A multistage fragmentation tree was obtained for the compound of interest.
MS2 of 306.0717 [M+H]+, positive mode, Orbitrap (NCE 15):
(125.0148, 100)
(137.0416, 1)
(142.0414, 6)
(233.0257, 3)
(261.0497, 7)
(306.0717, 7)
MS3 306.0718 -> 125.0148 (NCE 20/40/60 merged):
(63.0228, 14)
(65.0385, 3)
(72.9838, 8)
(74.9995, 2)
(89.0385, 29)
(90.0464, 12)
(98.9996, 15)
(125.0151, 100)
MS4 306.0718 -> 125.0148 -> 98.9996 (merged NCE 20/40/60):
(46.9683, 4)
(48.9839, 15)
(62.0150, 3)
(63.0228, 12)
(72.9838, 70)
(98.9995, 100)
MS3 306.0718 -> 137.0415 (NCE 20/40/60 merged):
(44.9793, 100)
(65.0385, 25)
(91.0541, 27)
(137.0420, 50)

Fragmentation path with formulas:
C16H17ClNOS+ -(C9H11NOS)-> C7H6Cl+ -(C2H2)-> C5H4Cl+
C16H17ClNOS+ -(C8H8ClNO)-> C8H9S+
1. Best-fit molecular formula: C16H16ClNOS
2. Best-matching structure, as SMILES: Cc1ccc(SCC(=O)NCc2ccc(Cl)cc2)cc1
